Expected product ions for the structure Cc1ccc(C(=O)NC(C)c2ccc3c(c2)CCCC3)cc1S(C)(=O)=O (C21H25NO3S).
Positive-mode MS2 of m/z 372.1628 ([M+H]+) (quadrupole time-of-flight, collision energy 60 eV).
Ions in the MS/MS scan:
Dominant: 117.070 [C9H9+] 159.117 [C12H15+]
Intermediate: 91.054 [C7H7+] 115.054 [C9H7+] 129.070 [C10H9+] 130.078 [C10H10+] 131.086 [C10H11+]
